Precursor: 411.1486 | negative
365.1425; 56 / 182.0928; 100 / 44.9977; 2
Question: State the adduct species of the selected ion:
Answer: [M+HCOO]-
Question: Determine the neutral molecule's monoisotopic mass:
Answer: 366.1503
Question: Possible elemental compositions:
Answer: C17H20F2N4O3 (+0.1 ppm), C17H28F2O2S2 (+1.4 ppm), C21H28Cl2O (-3.6 ppm); 43 CHNOPSFCl formulas within 5 ppm
Question: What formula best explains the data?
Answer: C17H20F2N4O3
Question: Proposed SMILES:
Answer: CC(NC(=O)N1CCC2(CC1)NC(=O)N(C)C2=O)c1cccc(F)c1F
Question: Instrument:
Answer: Orbitrap ID-X
Question: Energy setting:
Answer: NCE 15
